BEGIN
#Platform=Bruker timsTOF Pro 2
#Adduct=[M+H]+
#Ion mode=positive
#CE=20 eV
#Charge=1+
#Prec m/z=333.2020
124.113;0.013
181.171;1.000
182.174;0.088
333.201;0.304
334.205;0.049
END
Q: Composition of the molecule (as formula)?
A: C14H23F3N6
Q: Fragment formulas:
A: 181.171 C11H21N2+
Q: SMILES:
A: CN1CCN(Cc2nnnn2CC(F)(F)F)C2(CCCCC2)C1
